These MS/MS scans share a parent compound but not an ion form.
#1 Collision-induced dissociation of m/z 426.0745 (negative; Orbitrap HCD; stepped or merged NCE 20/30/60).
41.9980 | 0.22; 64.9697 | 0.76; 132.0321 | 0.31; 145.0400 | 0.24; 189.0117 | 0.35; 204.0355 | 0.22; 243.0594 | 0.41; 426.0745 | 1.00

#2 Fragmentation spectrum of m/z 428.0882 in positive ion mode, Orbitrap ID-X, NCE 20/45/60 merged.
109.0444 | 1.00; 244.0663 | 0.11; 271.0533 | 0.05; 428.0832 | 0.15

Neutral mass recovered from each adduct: 427.0818 from 426.0745 as [M-H]-; 427.0809 from 428.0882 as [M+H]+.
{"formula": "C21H15F2N3O3S", "fragments": "from the [M-H]- precursor, 243.0594 C13H11N2OS-; 145.0400 C8H5N2O-; 64.9697 HO2S-", "name": "2-[3-(4-FLUOROPHENYL)-1,2,4-OXADIAZOL-5-YL]-N-[(4-FLUOROPHENYL)METHYL]BENZENE-1-SULFONAMIDE", "smiles": "O=S(=O)(NCc1ccc(F)cc1)c1ccccc1-c1nc(-c2ccc(F)cc2)no1"}
